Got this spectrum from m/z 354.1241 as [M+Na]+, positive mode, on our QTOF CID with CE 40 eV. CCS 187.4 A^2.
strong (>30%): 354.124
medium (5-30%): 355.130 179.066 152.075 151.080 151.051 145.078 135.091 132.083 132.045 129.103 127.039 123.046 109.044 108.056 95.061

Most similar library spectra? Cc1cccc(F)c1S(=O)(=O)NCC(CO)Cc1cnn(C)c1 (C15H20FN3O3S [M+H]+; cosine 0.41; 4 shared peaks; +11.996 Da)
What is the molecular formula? C17H21N3O2S
Functional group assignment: amide, tertiary amine, benzene ring, piperidine, thiophene
What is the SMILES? O=C(NC1CCN(CC(=O)NC)CC1)c1csc2ccccc12
